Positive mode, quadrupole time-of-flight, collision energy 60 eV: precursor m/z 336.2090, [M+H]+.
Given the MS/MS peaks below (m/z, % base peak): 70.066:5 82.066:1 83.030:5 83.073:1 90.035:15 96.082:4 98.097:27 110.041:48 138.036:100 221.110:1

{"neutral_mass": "335.2009", "precursor_ion": "C18H27FN3O2+", "fragments": "138.036 C7H5FNO+, 110.041 C6H5FN+, 98.097 C6H12N+, 96.082 C6H10N+, 70.066 C4H8N+", "formula": "C18H26FN3O2", "rdbe": "7", "groups": "amide; tertiary amine; benzene ring; piperidine; aryl fluoride", "smiles": "CC(C)CC(=O)Nc1ccc(C(=O)NC2CCCN(C)C2)cc1F"}
